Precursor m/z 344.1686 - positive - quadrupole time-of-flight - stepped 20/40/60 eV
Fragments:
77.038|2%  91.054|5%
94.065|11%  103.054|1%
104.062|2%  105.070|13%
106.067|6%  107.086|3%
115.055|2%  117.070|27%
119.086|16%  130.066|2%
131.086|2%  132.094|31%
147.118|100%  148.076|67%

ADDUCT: [M+H]+
CANDIDATE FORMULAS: C20H25NO2S (+2.1 ppm), C13H28ClFN3O2P (+6.3 ppm), C13H25F3N3O2P (-6.8 ppm), C14H30ClNO4S (+8.5 ppm); 47 CHNOPSFCl formulas within 10 ppm
FORMULA: C20H25NO2S
FRAGMENTS: 148.076 C9H10NO+, 147.118 C11H15+, 132.094 C10H12+, 119.086 C9H11+, 117.070 C9H9+
SMILES: CC(C)(C)c1ccc(CS(=O)CCC(=O)Nc2ccccc2)cc1
NAME: 3-[(4-tert-butylphenyl)methanesulfinyl]-N-phenylpropanamide
